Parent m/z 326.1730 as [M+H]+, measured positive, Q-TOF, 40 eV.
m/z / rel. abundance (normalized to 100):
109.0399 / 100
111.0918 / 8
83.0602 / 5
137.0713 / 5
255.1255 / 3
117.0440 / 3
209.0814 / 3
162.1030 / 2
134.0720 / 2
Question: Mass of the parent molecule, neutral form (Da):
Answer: 325.1651
Question: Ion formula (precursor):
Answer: C16H20N7O+
Question: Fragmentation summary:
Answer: 137.0713 C7H9N2O+; 117.0440 C7H5N2+; 111.0918 C6H11N2+; 109.0399 C5H5N2O+; 83.0602 C4H7N2+
Question: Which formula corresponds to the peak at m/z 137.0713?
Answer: C7H9N2O+
Question: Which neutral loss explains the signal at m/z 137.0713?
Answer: C9H11N5
Question: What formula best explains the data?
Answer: C16H19N7O
Question: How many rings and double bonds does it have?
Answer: 11
Question: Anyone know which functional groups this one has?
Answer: amide, benzene ring, pyrazole
Question: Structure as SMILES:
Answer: CCn1nc(C)cc1C(=O)Nc1cccc(-c2nnnn2CC)c1
Question: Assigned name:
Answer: 1-ethyl-N-[3-(1-ethyl-1H-1,2,3,4-tetrazol-5-yl)phenyl]-3-methyl-1H-pyrazole-5-carboxamide
